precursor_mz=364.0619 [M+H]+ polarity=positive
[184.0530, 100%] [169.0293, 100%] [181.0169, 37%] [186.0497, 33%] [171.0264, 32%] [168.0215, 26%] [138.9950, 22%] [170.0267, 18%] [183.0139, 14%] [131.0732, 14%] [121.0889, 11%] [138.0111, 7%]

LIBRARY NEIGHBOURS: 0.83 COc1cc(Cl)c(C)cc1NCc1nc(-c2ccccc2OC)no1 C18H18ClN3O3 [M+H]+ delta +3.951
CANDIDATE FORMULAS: C17H15Cl2N3O2 (+1.4 ppm), C21H6FN5O (-2.8 ppm), C24H10FNS (+7.8 ppm); 131 CHNOPSFCl formulas within 10 ppm
FORMULA: C17H15Cl2N3O2
FRAGMENTS: 184.0530 C9H11ClNO+; 181.0169 C8H6ClN2O+; 168.0215 C8H7ClNO+; 138.9950 C7H4ClO+; 131.0732 C9H9N+
SMILES: COc1cc(Cl)c(C)cc1NCc1nnc(-c2ccccc2Cl)o1
INSTRUMENT: Bruker timsTOF Pro 2
COLLISION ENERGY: 40 eV
CCS: 179.3
